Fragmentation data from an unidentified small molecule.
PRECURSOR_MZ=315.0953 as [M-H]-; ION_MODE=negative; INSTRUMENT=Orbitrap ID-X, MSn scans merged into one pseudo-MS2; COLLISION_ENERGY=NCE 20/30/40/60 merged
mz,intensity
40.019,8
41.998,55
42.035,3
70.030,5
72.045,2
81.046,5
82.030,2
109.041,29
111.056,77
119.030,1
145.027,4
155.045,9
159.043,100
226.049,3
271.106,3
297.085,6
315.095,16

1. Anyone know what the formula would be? C14H15F3N2O3
2. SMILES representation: O=C(O)CC1C(=O)NCCN1Cc1cccc(C(F)(F)F)c1
